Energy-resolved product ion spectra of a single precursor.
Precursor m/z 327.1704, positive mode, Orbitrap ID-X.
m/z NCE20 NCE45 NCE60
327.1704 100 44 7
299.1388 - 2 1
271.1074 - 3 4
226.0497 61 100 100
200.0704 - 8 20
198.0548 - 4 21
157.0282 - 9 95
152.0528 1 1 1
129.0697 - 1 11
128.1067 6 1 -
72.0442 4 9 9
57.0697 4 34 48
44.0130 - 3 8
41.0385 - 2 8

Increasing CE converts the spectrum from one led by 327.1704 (C19H23N2O3+) to one led by 226.0497 (C13H8NO3+).
- PRECURSOR_TYPE: [M+H]+
- Product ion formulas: 226.0497 C13H8NO3+, 200.0704 C12H10NO2+, 198.0548 C12H8NO2+, 57.0697 C4H9+
- State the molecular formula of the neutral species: C19H22N2O3
- Structural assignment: CCCCN(CC)C(=O)c1cc2c(=O)oc3ccccc3c2n1C
- Compound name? N-BUTYL-N-ETHYL-1-METHYL-4-OXO-1H,4H-CHROMENO[4,3-B]PYRROLE-2-CARBOXAMIDE
